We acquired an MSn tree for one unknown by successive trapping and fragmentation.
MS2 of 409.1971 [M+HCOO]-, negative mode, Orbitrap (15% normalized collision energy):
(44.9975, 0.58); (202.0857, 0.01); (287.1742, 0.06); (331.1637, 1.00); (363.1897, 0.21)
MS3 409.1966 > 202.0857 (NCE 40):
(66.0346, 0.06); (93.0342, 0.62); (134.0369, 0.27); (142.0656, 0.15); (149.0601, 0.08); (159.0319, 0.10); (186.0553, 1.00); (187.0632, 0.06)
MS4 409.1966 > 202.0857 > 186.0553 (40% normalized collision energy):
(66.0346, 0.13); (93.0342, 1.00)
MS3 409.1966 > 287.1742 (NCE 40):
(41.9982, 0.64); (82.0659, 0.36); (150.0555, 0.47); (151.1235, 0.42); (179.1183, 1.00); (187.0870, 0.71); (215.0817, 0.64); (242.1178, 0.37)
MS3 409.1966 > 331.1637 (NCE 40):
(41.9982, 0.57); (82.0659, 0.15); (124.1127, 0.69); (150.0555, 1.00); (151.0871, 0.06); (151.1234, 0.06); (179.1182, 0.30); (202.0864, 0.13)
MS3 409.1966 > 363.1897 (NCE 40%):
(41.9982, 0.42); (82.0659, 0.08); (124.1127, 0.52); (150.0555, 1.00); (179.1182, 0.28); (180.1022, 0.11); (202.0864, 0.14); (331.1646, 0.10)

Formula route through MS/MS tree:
C20H29N2O7- -(CH2O2)-> C19H27N2O5-
formula	C19H28N2O5
smiles	COC(=O)C(CC(C)C)NC(=O)CCCNC(=O)c1ccc(OC)cc1
